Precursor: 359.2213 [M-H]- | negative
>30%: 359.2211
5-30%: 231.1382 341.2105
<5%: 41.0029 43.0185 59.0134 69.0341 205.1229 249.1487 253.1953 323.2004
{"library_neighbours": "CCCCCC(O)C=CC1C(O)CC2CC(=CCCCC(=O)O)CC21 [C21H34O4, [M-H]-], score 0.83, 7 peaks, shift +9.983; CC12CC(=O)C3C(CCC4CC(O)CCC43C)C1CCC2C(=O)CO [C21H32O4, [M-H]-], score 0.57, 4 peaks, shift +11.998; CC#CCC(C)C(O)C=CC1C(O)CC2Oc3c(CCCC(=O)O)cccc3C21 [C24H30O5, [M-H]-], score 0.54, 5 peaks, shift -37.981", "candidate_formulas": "C13H31F3N6S (+0.8 ppm), C17H33ClN4O2 (-1.7 ppm), C18H28N6O2 (+3.3 ppm), C22H32O4 (-4.1 ppm); 13 CHNOPSFCl formulas within 5 ppm", "formula": "C22H32O4", "class": "Lipids and lipid-like molecules > Fatty Acyls > Eicosanoids", "smiles": "CC#CCC(C)C(O)C=CC1C(O)CC2CC(=CCCCC(=O)O)CC21", "name": "Iloprost", "instrument": "Orbitrap ID-X, MSn scans merged into one pseudo-MS2", "collision_energy": "stepped or merged NCE 20/40/45/60"}
